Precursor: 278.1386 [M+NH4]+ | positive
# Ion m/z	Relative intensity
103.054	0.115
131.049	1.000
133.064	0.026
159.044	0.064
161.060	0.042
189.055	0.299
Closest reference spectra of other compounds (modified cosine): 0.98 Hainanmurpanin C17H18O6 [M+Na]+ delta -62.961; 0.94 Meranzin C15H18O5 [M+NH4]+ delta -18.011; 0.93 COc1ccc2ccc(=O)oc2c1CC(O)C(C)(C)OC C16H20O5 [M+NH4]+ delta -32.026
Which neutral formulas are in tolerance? C15H16O4 (-0.3 ppm), C13H18F2OS (+0.5 ppm), C7H18ClFN4O3 (-1.4 ppm), C8H16N6O2S (-3.0 ppm), C8H13F5N4 (-4.9 ppm); 12 CHNOPSFCl formulas within 5 ppm
Molecular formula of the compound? C15H16O4
Major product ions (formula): 189.055 C11H9O3+; 161.060 C10H9O2+; 159.044 C10H7O2+; 131.049 C9H7O+; 103.054 C8H7+
Interpret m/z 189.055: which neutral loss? C4H11NO
Assigned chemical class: Phenylpropanoids and polyketides / Coumarins and derivatives
functional_groups: ketone; methoxy; benzene ring
Inferred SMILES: COc1ccc2ccc(=O)oc2c1CC(=O)C(C)C
Identify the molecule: Isomeranzin
Which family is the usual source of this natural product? Rutaceae
Instrument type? Orbitrap ID-X
Energy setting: 60% (normalized)
